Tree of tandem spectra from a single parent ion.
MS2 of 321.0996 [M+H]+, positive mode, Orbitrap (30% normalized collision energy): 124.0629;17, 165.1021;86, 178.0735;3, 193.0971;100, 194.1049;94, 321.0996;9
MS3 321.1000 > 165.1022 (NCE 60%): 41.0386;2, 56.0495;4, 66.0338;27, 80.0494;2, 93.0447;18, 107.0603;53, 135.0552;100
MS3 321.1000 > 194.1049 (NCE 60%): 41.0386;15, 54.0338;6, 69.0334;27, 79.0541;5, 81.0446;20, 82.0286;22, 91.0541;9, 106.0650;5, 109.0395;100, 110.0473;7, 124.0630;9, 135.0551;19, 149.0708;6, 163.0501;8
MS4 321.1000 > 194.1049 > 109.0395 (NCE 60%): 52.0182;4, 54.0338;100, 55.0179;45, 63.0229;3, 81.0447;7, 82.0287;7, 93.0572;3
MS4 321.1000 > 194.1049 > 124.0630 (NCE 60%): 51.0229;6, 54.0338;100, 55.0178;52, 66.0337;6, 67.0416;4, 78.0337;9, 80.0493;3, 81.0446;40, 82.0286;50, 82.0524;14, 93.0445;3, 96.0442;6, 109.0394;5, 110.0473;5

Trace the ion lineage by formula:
C16H18ClN2O3+ -(C7H5ClO2)-> C9H13N2O+
C16H18ClN2O3+ -(C6H4ClO)-> C10H14N2O2+ -(C5H9O)-> C5H5N2O+
C16H18ClN2O3+ -(C6H4ClO)-> C10H14N2O2+ -(C4H6O)-> C6H8N2O+
1. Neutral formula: C16H17ClN2O3
2. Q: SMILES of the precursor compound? COc1ccc(NC(=O)C(C)(C)Oc2ccc(Cl)cc2)cn1
